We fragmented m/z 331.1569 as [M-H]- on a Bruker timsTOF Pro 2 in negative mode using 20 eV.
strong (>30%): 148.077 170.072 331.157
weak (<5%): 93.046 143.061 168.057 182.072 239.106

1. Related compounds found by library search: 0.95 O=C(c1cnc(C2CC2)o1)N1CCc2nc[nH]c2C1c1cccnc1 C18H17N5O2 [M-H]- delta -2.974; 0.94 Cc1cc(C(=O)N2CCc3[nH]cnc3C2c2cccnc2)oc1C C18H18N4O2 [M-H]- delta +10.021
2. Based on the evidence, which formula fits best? C20H20N4O
3. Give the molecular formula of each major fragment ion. 170.072 C10H8N3-; 168.057 C10H6N3-; 148.077 C9H10NO-; 93.046 C5H5N2-
4. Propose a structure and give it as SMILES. Cc1cc(C)cc(C(=O)N2CCc3nc[nH]c3C2c2cccnc2)c1
